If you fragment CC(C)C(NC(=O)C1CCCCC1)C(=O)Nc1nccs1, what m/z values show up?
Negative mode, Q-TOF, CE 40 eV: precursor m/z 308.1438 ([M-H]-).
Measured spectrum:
mz,intensity
99.002,100
164.083,30
208.133,7
140.083,5
71.991,4
97.993,3
65.014,3
Ion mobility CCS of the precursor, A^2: 179.6
